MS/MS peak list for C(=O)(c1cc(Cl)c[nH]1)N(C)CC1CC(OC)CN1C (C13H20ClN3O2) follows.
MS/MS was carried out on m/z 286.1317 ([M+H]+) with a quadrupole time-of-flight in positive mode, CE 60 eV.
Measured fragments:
> mass=80.050 rel_int=49
> mass=81.058 rel_int=50
> mass=82.066 rel_int=39
> mass=94.066 rel_int=77
> mass=96.081 rel_int=100
> mass=99.995 rel_int=43
> mass=127.990 rel_int=55
> mass=128.107 rel_int=59
CCS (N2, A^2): 163.8
